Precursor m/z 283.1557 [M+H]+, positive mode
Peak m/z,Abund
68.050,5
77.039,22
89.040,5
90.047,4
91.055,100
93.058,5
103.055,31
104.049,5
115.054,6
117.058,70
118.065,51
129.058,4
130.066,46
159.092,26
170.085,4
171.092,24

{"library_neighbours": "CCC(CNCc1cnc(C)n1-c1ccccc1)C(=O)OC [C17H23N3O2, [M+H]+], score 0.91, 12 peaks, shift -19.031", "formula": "C16H18N4O", "diagnostic_ions": "77.039 = phenyl", "smiles": "Cc1nocc1CNCc1cnc(C)n1-c1ccccc1", "instrument": "Bruker timsTOF Pro 2", "collision_energy": "60 eV", "ccs": "165.0"}
